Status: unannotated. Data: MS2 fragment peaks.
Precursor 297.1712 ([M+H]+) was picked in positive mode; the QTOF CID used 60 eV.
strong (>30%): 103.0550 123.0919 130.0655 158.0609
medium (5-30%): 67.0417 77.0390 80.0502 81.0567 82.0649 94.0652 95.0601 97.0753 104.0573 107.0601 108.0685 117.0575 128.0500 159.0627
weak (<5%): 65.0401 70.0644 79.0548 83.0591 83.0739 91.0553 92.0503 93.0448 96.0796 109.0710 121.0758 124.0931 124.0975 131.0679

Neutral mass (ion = [M+H]+): 297.1712 - 1.0073 = 296.1639 Da.
There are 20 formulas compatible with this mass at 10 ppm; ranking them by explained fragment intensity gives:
C17H20N4O +0.7 ppm, 86%
C14H21FN4O2 -3.1 ppm, 71%
C10H17FN10 +5.9 ppm, 71%
C15H25N2O2P -4.9 ppm, 67%
m/z 158.0609 unexplained by C10H17FN10; explained by C17H20N4O as C10H8NO+.
Fragment-based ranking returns C17H20N4O; error = +0.7 ppm, RDBE = 10.
Annotated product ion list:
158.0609 C10H8NO+, loss of C7H13N3
130.0655 C9H8N+, loss of C8H13N3O; indolylmethyl (quinolinium)
123.0919 C7H11N2+, loss of C10H10N2O
108.0685 C6H8N2+, loss of C11H13N2O
107.0601 C6H7N2+, loss of C11H14N2O
97.0753 C5H9N2+, loss of C12H12N2O
95.0601 C5H7N2+, loss of C12H14N2O
80.0502 C5H6N+, loss of C12H15N3O
77.0390 C6H5+, loss of C11H16N4O; phenyl
Annotation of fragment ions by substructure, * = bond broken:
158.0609 *C(=O)c1cn(C)c2ccccc12
130.0655 *c1cn(C)c2ccccc12
123.0919 *C(C)c1cnn(C)c1C
97.0753 *c1cnn(C)c1C
Candidate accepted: Cc1c(C(C)NC(=O)c2cn(C)c3ccccc23)cnn1C, C17H20N4O.
Mirror-image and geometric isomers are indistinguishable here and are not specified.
